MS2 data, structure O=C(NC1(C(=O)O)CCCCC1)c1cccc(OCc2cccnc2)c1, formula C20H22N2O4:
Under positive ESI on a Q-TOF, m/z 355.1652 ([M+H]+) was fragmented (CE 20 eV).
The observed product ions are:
strong (>30%): 212.0712 [C13H10NO2+] 309.1598 [C19H21N2O2+] 355.1652 [C20H23N2O4+]
medium (5-30%): 98.0972 [C6H12N+] 229.0982 [C13H13N2O2+] 230.0819 [C13H12NO3+] 337.1554 [C20H21N2O3+]
weak (<5%): 211.0872 [C13H11N2O+]
Ion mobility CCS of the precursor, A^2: 178.7
